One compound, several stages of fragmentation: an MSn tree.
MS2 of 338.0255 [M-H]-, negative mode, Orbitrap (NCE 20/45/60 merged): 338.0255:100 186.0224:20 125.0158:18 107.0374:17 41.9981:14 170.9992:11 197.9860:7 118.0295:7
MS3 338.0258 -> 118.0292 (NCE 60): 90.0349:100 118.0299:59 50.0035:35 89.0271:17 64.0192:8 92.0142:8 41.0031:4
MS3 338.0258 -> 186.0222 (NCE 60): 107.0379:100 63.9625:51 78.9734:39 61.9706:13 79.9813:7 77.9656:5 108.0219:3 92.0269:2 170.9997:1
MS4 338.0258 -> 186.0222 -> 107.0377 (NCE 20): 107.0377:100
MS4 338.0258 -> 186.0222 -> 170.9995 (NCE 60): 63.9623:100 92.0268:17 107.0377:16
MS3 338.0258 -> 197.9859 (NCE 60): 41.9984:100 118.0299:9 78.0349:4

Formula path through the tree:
C15H13ClNO4S- -(C8H5ClO)-> C7H8NO3S- -(CH3)-> C6H5NO3S-
C15H13ClNO4S- -(C8H9Cl)-> C7H4NO4S-
Question: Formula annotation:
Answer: C15H14ClNO4S
Question: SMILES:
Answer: COc1ccc(S(=O)(=O)NC(=O)Cc2ccc(Cl)cc2)cc1
